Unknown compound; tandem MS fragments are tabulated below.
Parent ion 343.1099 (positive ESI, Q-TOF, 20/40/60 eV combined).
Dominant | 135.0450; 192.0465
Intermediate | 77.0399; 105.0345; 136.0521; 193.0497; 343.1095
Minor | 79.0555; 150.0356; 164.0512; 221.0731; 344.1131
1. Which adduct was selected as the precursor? [M+H]+
2. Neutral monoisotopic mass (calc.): 342.1016
3. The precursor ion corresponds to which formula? C18H16FN2O4+
4. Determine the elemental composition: C18H15FN2O4
5. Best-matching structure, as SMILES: O=C1CCc2cc(C(=O)NCc3cccc4c3OCO4)c(F)cc2N1
